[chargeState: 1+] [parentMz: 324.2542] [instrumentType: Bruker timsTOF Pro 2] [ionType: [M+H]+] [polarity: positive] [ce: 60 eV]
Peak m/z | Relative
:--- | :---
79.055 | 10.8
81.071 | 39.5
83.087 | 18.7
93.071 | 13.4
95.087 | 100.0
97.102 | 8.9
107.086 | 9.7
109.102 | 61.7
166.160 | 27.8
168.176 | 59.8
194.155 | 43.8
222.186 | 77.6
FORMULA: C19H33NO3
SMILES: C1COCCC1OCCC(=O)N1CCCC2(CCCCCC2)C1
